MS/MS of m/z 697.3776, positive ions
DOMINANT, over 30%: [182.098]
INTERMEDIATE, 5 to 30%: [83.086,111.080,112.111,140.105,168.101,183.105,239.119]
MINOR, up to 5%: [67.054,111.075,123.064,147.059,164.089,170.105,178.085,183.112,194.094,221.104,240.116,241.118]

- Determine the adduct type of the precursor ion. [2M+H]+
- Neutral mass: 348.1849
- Suggest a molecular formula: C19H25FN2O3
- Can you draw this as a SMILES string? O=C(NCC(=O)N1CCOC(c2cccc(F)c2)C1)C1CCCCC1
- Instrument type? Bruker timsTOF Pro 2
- Collision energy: 60 eV
- CCS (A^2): 267.6
